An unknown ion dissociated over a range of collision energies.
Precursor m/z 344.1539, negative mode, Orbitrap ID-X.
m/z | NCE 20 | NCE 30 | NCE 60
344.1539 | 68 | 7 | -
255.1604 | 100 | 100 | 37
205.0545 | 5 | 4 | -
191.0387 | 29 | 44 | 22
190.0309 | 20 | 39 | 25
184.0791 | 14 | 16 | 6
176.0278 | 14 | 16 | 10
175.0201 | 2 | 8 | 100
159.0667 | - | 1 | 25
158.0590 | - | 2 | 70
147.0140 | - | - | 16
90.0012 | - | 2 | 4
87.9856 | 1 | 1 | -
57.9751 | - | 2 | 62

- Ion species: [M-H]-
- What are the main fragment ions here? 191.0387 C8H7N4S-, 159.0667 C8H7N4-, 158.0590 C8H6N4-, 57.9751 CNS-
- Write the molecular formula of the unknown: C17H23N5OS
- Can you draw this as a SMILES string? CC1CCCCC1NC(=O)CSc1nnc(-c2ccccc2)n1N
